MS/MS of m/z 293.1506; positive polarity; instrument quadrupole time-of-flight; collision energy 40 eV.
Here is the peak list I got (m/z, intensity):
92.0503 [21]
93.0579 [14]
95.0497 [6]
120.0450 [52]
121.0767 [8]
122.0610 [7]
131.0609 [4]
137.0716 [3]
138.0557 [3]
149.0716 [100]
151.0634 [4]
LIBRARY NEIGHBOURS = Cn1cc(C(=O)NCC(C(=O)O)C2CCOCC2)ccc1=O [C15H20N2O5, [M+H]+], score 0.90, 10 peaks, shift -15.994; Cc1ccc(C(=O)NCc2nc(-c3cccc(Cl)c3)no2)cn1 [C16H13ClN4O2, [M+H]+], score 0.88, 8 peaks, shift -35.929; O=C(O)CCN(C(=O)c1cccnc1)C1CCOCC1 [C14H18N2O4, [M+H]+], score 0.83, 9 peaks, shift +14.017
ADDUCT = [M+H]+
FORMULA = C15H20N2O4
FRAGMENTS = 149.0716 C8H9N2O+, 120.0450 C7H6NO+, 92.0503 C6H6N+
SMILES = Cc1ccc(C(=O)NCC(C(=O)O)C2CCOCC2)cn1
